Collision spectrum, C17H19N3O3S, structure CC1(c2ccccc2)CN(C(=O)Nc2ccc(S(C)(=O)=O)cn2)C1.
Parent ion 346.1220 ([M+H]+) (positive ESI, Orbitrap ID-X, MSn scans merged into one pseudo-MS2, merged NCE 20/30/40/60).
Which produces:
**major [above 30% of base peak]** 199.0171 91.0540 120.0317 131.0854 148.1119
**moderate [5-30%]** 346.1220 65.0385 78.0337 173.0379 67.0415 95.0365 94.0524 92.0494 174.0219 92.0368 50.0151
